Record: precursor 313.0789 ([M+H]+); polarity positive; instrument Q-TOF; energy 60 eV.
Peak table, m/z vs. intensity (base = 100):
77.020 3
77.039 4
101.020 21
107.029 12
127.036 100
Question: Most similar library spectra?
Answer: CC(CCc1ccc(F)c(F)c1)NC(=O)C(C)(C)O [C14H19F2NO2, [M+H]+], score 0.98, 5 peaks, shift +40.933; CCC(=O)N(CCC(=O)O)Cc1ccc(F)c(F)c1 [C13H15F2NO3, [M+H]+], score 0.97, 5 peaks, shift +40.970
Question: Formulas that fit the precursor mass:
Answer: C12H13F5N2S (-1.1 ppm), C17H10F2N2O2 (+1.9 ppm), C14H14ClF5 (+3.9 ppm), C10H7F3N8O (+6.8 ppm); 71 CHNOPSFCl formulas within 10 ppm
Question: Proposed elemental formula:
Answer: C17H10F2N2O2
Question: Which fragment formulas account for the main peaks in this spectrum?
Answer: 127.036 C7H5F2+, 107.029 C7H4F+, 77.039 C6H5+
Question: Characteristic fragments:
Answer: 77.039 = phenyl
Question: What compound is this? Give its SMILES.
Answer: c1ccc2c(c1)oc1c(=O)n(Cc3ccc(F)c(F)c3)cnc12
Question: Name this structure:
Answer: 5-[(3,4-difluorophenyl)methyl]-8-oxa-3,5-diazatricyclo[7.4.0.0,2,7]trideca-1(9),2(7),3,10,12-pentaen-6-one
